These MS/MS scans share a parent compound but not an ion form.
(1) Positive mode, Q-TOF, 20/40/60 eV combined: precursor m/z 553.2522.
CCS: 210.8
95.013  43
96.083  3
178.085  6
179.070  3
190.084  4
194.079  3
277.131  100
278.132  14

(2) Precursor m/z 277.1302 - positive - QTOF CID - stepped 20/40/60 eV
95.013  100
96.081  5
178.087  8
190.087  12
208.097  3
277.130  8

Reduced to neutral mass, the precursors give 276.1225 from 553.2522 as [2M+H]+; 276.1229 from 277.1302 as [M+H]+.
1. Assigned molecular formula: C13H16N4O3
2. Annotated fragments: from the [M+H]+ precursor, 208.097 C11H14NO3+; 190.087 C11H12NO2+; 178.087 C10H12NO2+; 96.081 C6H10N+; 95.013 C5H3O2+
3. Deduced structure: C1CCC(O)(Cn2ccnn2)CN1C(=O)c1ccoc1
4. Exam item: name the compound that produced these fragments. 1-(furan-3-carbonyl)-3-[(1H-1,2,3-triazol-1-yl)methyl]piperidin-3-ol
